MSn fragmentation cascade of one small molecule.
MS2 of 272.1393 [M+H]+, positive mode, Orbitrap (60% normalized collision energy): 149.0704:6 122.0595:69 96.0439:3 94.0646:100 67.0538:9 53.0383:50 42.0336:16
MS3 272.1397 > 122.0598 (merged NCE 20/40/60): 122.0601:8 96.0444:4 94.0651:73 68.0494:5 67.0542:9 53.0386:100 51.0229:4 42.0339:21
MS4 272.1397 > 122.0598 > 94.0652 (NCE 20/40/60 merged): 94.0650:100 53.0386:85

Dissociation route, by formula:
C15H18N3O2+ -(C8H10N2O)-> C7H8NO+ -(CO)-> C6H8N+
- What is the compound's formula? C15H17N3O2
- Translate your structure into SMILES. c1(C2CC2)nc(C)c(C(=O)N(CC)c2ccncc2)o1
